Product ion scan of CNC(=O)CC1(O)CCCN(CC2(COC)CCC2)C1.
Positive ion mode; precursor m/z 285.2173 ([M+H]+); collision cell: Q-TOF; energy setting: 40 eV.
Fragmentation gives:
96.082:100[C6H10N+] 81.071:58[C6H9+] 126.092:33[C7H12NO+] 79.055:25[C6H7+] 138.092:24[C8H12NO+] 169.134:19[C9H17N2O+] 124.076:14[C7H10NO+] 155.119:13[C8H15N2O+] 208.170:12[C13H22NO+] 110.097:11[C7H12N+] 180.139:11[C11H18NO+] 114.092:8[C6H12NO+] 212.165:6[C12H22NO2+] 267.207:5[C15H27N2O2+] 77.039:5[C6H5+] 176.143:4[C12H18N+] 204.139:4[C13H18NO+] 112.077:4[C6H10NO+] 100.076:4[C5H10NO+] 136.076:3[C8H10NO+]
